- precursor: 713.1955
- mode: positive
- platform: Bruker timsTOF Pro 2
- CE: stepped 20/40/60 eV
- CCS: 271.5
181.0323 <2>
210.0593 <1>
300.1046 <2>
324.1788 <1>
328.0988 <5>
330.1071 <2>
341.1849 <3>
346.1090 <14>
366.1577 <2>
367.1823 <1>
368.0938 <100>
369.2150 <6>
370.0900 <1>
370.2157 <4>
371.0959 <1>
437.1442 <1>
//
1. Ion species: [2M+Na]+
2. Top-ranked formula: C18H19NO4S
3. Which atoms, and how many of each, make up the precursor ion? C36H38N2NaO8S2+
4. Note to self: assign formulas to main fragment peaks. 368.0938 C18H19NNaO4S+; 328.0988 C16H19NNaO3S+
5. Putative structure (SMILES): O=C(O)C(CNS(=O)(=O)c1ccc(C2CC2)cc1)c1ccccc1
